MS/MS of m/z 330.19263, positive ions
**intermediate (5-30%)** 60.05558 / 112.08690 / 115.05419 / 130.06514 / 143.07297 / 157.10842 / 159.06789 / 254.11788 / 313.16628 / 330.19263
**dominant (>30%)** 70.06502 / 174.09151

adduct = [M+H]+
formula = C17H23N5O2
fragments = 313.16628 C17H21N4O2+; 174.09151 C11H12NO+; 157.10842 C6H13N4O+; 143.07297 C10H9N+; 130.06514 C9H8N+; 112.08690 C5H10N3+; 70.06502 C4H8N+; 60.05558 CH6N3+
smiles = NC(N)=NCCCC(N)C(=O)Nc1cc(OC)c2ccccc2c1
name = H-Arg-4MbetaNA
instrument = Orbitrap ID-X, MSn scans merged into one pseudo-MS2
collision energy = NCE 20/30/40/60 merged
